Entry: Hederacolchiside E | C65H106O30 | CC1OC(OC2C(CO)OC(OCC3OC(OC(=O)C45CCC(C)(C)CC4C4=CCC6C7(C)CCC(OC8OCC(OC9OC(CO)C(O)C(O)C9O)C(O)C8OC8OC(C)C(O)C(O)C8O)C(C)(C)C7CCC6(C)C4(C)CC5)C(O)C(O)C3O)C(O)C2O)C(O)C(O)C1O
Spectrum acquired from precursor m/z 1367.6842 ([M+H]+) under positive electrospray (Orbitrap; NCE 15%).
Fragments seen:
strong (>30%): 111.044 129.054 273.097 279.108 293.124 295.103 309.118 439.357
